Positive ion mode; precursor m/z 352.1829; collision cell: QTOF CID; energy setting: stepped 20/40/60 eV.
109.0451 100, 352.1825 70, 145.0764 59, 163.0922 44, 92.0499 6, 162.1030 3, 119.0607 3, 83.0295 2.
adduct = [M+H]+
neutral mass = 351.1747
formula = C21H22FN3O
smiles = CC(NC(=O)C1(c2ccc(F)cc2)CCCC1)c1nc2ccccc2[nH]1
name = N-[(1S)-1-(1H-1,3-benzodiazol-2-yl)ethyl]-1-(4-fluorophenyl)cyclopentane-1-carboxamide
